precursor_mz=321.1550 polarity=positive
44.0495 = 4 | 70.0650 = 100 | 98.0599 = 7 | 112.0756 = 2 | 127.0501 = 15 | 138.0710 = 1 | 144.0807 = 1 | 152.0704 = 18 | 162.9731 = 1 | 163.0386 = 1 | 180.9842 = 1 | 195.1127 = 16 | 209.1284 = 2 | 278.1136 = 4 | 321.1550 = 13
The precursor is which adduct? [M+H]+. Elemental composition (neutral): C15H20N4O4. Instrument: Orbitrap ID-X. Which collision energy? 30% (normalized).
